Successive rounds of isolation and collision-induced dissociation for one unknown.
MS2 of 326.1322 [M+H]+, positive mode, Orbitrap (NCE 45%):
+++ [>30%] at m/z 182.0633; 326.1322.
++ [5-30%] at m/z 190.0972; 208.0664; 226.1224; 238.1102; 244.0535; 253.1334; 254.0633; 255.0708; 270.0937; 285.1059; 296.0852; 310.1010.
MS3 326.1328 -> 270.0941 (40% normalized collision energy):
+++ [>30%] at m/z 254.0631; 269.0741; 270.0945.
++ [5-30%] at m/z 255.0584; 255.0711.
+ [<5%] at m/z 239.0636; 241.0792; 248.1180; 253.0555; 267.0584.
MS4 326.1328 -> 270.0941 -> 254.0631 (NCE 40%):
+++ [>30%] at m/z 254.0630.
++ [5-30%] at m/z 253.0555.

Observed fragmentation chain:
C18H20N3OS+ -(C2H4N2)-> C16H16NOS+ -(CH4)-> C15H12NOS+
Q: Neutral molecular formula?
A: C18H19N3OS
Q: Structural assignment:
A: CNc1nc(-c2ccccc2)c(-c2ncc(C)c(OC)c2C)s1
